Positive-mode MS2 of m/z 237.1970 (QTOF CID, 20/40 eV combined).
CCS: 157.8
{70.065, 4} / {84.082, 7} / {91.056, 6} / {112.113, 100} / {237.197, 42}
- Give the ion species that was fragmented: [M+H-H2O]+
- Empirical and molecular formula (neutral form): C14H26N2O2
- Interpreted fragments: 112.113 C7H14N+; 84.082 C5H10N+; 70.065 C4H8N+
- Please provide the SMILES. CC(C)(O)CN(C(=O)NC1CCC1(C)C)C1CC1
